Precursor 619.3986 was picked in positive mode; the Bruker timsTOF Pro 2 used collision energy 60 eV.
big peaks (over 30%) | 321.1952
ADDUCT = [2M+Na]+
FORMULA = C19H26N2O
